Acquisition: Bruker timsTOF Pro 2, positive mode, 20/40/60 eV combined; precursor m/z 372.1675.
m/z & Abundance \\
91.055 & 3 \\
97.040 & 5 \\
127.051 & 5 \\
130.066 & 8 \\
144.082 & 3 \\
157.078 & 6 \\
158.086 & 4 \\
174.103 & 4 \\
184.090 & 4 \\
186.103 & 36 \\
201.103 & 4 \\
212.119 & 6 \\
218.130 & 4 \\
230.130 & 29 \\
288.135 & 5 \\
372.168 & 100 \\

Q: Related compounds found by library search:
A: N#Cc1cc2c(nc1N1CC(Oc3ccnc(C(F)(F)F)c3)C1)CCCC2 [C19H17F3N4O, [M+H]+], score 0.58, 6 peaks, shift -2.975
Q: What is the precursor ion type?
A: [M+H]+
Q: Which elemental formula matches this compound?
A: C18H21N5O4
Q: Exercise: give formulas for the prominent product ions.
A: 230.130 C13H16N3O+, 212.119 C13H14N3+, 186.103 C11H12N3+
Q: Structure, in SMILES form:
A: o1nc(C)nc1COCC(=O)Nc1cc(-c2ccccc2C)nn1CCO
